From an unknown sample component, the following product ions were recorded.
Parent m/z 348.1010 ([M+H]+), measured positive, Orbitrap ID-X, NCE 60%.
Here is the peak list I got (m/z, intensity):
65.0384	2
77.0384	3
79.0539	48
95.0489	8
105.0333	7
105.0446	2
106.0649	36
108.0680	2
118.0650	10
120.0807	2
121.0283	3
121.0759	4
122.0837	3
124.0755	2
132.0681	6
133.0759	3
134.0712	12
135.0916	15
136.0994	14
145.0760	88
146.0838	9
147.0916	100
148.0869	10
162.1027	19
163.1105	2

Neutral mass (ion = [M+H]+): 348.1010 - 1.0073 = 347.0937 Da.
Elemental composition C16H17N3O4S (-0.7 ppm, RDBE 10), picked from 44 formulas within 5 ppm.
With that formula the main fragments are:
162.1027 C9H12N3+, loss of C7H6O4S
147.0916 C9H11N2+, loss of C7H7NO4S
145.0760 C9H9N2+, loss of C7H9NO4S
136.0994 C8H12N2+, loss of C8H6NO4S
135.0916 C8H11N2+, loss of C8H7NO4S
106.0649 C7H8N+, loss of C9H10N2O4S
79.0539 C6H7+, loss of C10H11N3O4S
Suggested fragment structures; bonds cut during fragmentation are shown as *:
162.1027 *NC1CCc2nc(C)ncc2C1
147.0916 *C1CCc2nc(C)ncc2C1
145.0760 *C1CCc2nc(C)ncc2C1
136.0994 *CCc1nc(C)ncc1C*
Solution: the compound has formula C16H17N3O4S and SMILES Cc1ncc2c(n1)CCC(NS(=O)(=O)c1cccc(C(=O)O)c1)C2.
